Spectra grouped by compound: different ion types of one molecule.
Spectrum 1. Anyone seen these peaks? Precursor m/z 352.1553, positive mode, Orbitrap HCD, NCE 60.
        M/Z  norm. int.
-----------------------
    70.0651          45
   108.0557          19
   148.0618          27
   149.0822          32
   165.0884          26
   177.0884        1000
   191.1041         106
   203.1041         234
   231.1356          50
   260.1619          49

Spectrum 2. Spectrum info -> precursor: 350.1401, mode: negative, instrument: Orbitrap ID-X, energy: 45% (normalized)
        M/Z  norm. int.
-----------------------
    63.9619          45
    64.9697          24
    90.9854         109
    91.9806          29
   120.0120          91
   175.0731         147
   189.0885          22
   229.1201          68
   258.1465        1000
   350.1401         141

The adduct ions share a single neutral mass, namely 351.1480 from 352.1553 as [M+H]+, 351.1474 from 350.1401 as [M-H]-.
Suggest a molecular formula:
C14H21N7O2S
Which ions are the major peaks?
from the [M+H]+ precursor, 260.1619 C12H18N7+; 231.1356 C11H15N6+; 203.1041 C9H11N6+; 191.1041 C8H11N6+; 177.0884 C7H9N6+
What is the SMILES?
Cn1c(-c2ccn[nH]2)nnc1N1CCC(N2CCCS2(=O)=O)CC1
